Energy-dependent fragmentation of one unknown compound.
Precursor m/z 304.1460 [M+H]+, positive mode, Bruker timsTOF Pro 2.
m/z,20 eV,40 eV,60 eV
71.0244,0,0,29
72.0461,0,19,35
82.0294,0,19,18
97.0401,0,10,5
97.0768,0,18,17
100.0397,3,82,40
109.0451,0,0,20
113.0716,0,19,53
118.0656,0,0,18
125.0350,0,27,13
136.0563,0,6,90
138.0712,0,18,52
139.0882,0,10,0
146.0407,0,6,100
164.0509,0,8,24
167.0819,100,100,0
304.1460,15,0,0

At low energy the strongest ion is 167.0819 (C8H11N2O2+), but at high energy 146.0407 (C9H5FN+) outgrows it.
FORMULA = C16H18FN3O2
SMILES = c12ccc(F)cc1CCN2C(=O)CCc1nnc(C(C)C)o1
NAME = 1-(5-fluoro-2,3-dihydro-1H-indol-1-yl)-3-[5-(propan-2-yl)-1,3,4-oxadiazol-2-yl]propan-1-one
